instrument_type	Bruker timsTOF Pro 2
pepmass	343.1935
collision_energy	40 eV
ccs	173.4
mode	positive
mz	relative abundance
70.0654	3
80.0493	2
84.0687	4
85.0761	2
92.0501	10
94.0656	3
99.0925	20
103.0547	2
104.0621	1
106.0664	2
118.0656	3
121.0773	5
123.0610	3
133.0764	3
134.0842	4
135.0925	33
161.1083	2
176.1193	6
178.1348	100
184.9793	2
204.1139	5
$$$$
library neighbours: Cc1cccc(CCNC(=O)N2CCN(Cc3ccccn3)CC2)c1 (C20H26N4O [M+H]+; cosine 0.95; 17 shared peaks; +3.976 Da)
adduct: [M+H]+
formula: C19H23FN4O
groups: tertiary amine; urea; benzene ring; pyridine; piperazine; aryl fluoride
smiles: O=C(NCCc1ccccc1F)N1CCN(Cc2ccccn2)CC1
